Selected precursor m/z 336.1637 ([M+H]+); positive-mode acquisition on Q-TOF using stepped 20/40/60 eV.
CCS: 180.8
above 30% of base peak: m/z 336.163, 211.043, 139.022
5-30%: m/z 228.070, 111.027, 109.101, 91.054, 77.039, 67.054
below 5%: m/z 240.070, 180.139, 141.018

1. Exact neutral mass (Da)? 335.1555
2. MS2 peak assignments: 228.070 C10H14NO3S+; 211.043 C10H11O3S+; 139.022 C7H7OS+
3. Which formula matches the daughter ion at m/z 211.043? C10H11O3S+
4. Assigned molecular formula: C18H25NO3S
5. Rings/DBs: 7
6. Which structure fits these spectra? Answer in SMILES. Cc1ccc(S(=O)(=O)CCC(=O)NCCC2=CCCCC2)cc1
